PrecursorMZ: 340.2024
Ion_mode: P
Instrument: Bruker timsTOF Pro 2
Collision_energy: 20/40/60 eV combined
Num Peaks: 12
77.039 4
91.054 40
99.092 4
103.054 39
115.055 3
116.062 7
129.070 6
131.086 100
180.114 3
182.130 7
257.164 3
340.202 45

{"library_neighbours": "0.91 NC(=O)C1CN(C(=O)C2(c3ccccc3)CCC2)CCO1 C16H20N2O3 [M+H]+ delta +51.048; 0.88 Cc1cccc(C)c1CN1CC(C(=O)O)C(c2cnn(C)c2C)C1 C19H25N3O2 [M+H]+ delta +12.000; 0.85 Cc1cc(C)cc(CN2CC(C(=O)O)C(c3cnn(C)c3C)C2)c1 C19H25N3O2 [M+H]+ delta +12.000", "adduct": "[M+H]+", "neutral_mass": "339.1947", "candidate_formulas": "C20H25N3O2 (+1.3 ppm), C15H25F4N3O (+5.2 ppm), C14H27F2N3O4 (-5.4 ppm), C13H22FN9O (+5.9 ppm), C12H26FN5O5 (+9.8 ppm); 29 CHNOPSFCl formulas within 10 ppm", "formula": "C20H25N3O2", "smiles": "Cc1cc(CN2CCN(C(=O)C3(c4ccccc4)CCC3)CC2)no1"}
